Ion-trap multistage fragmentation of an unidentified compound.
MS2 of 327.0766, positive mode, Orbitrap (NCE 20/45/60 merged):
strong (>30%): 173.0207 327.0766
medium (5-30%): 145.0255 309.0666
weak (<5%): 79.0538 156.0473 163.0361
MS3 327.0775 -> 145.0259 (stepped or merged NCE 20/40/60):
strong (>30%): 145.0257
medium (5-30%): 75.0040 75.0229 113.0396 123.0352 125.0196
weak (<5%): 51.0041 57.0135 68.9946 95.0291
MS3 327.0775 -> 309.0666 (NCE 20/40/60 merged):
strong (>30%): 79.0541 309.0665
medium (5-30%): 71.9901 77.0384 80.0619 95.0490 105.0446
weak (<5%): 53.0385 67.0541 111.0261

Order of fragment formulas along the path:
C15H14F3N2OS+ -(C8H10N2OS)-> C7H4F3+
C15H14F3N2OS+ -(H2O)-> C15H12F3N2S+
{"adduct": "[M+H]+", "formula": "C15H13F3N2OS", "smiles": "O=C(Nc1nc2c(s1)CCCC2)c1cccc(C(F)(F)F)c1"}
